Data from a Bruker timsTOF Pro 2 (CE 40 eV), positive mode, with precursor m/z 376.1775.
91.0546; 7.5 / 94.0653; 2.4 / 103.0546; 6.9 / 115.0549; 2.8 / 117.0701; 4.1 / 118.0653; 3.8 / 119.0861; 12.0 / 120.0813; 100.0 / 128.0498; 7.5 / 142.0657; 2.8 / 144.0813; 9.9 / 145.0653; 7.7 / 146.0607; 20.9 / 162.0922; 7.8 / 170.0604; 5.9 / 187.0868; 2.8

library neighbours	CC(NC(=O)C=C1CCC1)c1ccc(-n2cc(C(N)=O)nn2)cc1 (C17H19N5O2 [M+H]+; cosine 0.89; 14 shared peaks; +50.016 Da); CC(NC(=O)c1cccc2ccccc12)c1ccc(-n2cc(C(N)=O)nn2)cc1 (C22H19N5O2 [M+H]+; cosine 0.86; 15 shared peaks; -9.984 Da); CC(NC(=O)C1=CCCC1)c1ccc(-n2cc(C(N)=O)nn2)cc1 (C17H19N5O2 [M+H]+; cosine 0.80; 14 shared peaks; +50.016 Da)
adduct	[M+H]+
candidate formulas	C14H27F2NO8 (-0.7 ppm), C15H27Cl2N7 (-0.7 ppm), C21H21N5O2 (+1.9 ppm), C12H29N3O8S (+7.2 ppm), C13H28F2N3O5P (-8.6 ppm); 71 CHNOPSFCl formulas within 10 ppm
formula	C21H21N5O2
fragments	146.0607 C9H8NO+; 120.0813 C8H10N+; 119.0861 C9H11+
name	1-(4-{1-[(2,3-dihydro-1H-inden-5-yl)formamido]ethyl}phenyl)-1H-1,2,3-triazole-4-carboxamide
smiles	c1(C(C)NC(=O)c2ccc3c(c2)CCC3)ccc(-n2cc(C(N)=O)nn2)cc1
